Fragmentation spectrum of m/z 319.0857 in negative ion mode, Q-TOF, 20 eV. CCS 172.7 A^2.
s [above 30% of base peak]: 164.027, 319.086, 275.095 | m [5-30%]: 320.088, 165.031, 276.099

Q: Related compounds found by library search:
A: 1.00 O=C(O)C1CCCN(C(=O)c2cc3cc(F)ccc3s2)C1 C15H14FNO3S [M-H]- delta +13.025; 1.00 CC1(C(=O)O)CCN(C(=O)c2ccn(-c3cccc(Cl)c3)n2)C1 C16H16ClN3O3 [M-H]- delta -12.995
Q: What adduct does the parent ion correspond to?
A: [M-H]-
Q: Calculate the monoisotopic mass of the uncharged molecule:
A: 320.0928
Q: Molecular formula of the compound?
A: C16H17ClN2O3
Q: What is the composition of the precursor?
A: C16H16ClN2O3-
Q: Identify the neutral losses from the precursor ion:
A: CO2 (carbon dioxide) to 275.095
Q: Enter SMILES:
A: Cn1c(C(=O)N2CCCC(C(=O)O)C2)c(Cl)c2ccccc21
